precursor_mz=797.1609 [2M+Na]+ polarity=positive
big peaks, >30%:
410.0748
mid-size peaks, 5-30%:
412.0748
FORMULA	C19H15F2N3O2S
RDBE	13
INSTRUMENT	Bruker timsTOF Pro 2
COLLISION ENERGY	40 eV
CCS	272.2
